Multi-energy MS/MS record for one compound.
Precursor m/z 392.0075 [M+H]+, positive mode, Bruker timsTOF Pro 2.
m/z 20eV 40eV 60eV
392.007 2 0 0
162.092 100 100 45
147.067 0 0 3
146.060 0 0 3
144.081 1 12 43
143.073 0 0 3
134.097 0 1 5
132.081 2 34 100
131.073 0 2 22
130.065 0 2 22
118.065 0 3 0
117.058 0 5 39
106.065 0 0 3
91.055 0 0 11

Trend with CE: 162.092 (C10H12NO+) dominant early, 132.081 (C9H10N+) dominant late.
Best-fit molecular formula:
C16H14BrN3O2S
Enter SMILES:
OCC1CN(Cc2nnc(-c3ccc(Br)s3)o2)c2ccccc21
Library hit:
(1-{[5-(5-bromothiophen-2-yl)-1,3,4-oxadiazol-2-yl]methyl}-2,3-dihydro-1H-indol-3-yl)methanol
